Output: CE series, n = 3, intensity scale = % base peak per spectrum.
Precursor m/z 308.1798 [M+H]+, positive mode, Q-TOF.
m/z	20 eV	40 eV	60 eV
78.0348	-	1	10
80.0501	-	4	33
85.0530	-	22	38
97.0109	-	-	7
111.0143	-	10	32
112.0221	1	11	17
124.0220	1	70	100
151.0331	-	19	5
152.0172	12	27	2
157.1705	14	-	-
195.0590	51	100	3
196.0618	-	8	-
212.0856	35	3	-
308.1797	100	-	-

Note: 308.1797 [C16H26N3OS+] is the top peak at low CE, replaced by 124.0220 [C6H6NS+] once the energy is high.
Fragments	212.0856 C9H14N3OS+; 195.0590 C9H11N2OS+; 157.1705 C9H21N2+; 152.0172 C7H6NOS+; 151.0331 C7H7N2S+; 124.0220 C6H6NS+; 112.0221 C5H6NS+; 111.0143 C5H5NS+
Formula	C16H25N3OS
Smiles	N(CCNC(=O)CSc1ccncc1)C1CCCCCC1
